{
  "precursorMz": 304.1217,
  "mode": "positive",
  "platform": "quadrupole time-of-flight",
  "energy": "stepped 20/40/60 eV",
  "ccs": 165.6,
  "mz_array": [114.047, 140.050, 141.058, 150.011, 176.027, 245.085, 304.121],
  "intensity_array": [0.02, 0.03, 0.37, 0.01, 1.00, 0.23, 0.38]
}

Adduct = [M+H]+
Neutral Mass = 303.1138
Precursor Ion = C16H19ClN3O+
Fragments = 245.085 C14H14ClN2+, 176.027 C10H7ClN+, 141.058 C10H7N+
Formula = C16H18ClN3O
Rdbe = 9
Groups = amide; tertiary amine; benzene ring; pyridine; pyrrolidine; aryl chloride
Smiles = CNC(=O)C1CCCN1Cc1ccc(Cl)c2cccnc12
